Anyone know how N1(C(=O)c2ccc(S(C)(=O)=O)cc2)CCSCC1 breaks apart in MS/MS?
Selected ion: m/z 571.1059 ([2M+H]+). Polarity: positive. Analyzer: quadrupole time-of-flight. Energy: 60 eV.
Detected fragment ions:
286.056 94 C12H16NO3S2+
183.012 999 C8H7O3S+
121.029 80
93.034 60
CCS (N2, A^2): 226.9
